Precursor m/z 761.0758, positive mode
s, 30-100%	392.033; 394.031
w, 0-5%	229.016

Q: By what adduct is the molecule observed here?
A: [2M+Na]+
Q: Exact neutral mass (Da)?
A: 369.0438
Q: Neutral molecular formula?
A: C16H16ClNO5S
Q: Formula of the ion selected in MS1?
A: C32H32Cl2N2NaO10S2+
Q: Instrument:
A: Bruker timsTOF Pro 2
Q: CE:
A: stepped 20/40/60 eV
Q: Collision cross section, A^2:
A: 267.8
